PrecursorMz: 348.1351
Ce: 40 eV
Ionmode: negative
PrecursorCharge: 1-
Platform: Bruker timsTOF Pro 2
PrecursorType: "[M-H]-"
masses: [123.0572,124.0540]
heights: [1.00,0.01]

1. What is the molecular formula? C20H19N3O3
2. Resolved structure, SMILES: Cc1n[nH]c(=O)c(C(=O)NCc2ccccc2Oc2ccccc2)c1C
3. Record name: 5,6-dimethyl-3-oxo-N-[(2-phenoxyphenyl)methyl]-2,3-dihydropyridazine-4-carboxamide
